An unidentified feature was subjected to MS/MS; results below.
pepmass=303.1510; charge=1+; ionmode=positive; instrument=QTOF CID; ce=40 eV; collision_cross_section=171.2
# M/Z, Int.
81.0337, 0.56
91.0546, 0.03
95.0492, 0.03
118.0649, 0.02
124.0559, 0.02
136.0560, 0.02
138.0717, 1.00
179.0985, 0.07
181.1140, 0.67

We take [M+H]+, so the intact neutral weighs 303.1510 - 1.0073 = 302.1437 Da.
Of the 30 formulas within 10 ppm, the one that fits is C17H19FN2O2 (+2.2 ppm, RDBE 9).
Identify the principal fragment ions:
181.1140 C10H14FN2+, loss of C7H6O2
179.0985 C10H12FN2+, loss of C7H8O2
138.0717 C8H9FN+, loss of C9H11NO2
81.0337 C5H5O+, loss of C12H15FN2O
In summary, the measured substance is O=C(CCc1ccco1)N1CCN(c2ccccc2F)CC1, of composition C17H19FN2O2.
